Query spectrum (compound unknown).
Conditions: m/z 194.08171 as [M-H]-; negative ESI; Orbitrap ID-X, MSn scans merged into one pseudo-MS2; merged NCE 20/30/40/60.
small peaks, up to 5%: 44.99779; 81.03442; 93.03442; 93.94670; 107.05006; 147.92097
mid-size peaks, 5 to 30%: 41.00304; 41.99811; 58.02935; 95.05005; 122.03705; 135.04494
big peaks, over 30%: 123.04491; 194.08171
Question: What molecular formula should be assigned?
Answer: C10H13NO3
Question: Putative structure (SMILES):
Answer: CC(=O)NCCc1ccc(O)c(O)c1
Question: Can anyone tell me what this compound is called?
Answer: N-Acetyldopamine
